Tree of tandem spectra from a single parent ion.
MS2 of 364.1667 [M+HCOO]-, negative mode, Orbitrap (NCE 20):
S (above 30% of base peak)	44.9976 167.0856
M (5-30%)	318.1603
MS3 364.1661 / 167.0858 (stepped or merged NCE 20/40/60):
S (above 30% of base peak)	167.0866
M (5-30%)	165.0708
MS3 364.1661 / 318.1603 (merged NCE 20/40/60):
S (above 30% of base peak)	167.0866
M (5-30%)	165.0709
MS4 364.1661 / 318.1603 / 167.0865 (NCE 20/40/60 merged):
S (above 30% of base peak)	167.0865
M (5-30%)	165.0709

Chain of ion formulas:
C21H22N3O3-, minus C8H11N3O3 gives C13H11-
C21H22N3O3-, minus CH2O2 gives C20H20N3O-, minus C7H9N3O gives C13H11-
- Candidate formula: C20H21N3O
- Translate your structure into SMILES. O=C(NCCCn1ccnc1)C(c1ccccc1)c1ccccc1
